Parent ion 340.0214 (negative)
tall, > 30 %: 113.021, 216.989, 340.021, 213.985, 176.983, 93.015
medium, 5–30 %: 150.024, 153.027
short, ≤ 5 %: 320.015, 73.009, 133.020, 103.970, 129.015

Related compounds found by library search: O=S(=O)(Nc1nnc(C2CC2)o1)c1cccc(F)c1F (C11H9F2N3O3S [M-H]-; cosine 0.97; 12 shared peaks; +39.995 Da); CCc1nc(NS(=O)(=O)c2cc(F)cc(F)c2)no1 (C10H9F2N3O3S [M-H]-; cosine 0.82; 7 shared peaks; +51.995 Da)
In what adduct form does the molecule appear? [M-H]-
Neutral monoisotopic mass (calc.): 341.0282
Elemental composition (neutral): C13H9F2N3O4S
Structure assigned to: 2,5-difluoro-N-[5-(2-methylfuran-3-yl)-1,3,4-oxadiazol-2-yl]benzene-1-sulfonamide
Putative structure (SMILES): Cc1occc1-c1nnc(NS(=O)(=O)c2cc(F)ccc2F)o1
Instrument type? Bruker timsTOF Pro 2
Energy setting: stepped 20/40/60 eV
Collision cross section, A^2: 171.1
